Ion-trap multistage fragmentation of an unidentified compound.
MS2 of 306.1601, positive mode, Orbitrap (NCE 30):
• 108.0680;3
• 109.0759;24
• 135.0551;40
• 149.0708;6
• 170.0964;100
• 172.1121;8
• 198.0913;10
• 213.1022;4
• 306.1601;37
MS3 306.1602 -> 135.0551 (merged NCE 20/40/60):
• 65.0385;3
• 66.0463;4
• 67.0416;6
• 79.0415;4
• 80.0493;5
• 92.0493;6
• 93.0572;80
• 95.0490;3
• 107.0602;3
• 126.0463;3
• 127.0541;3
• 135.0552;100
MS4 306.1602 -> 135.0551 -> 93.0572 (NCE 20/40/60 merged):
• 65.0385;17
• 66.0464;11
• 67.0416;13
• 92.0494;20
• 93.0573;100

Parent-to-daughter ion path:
C19H20N3O+ -(C12H13N)-> C7H7N2O+ -(CNO)-> C6H7N+
- Name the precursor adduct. [M+H]+
- Which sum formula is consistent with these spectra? C19H19N3O
- Can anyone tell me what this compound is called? 2-[1-(4-METHYLPHENYL)-1H-PYRROL-2-YL]-N-[(PYRIDIN-4-YL)METHYL]ACETAMIDE
- Which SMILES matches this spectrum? Cc1ccc(-n2cccc2CC(=O)NCc2ccncc2)cc1
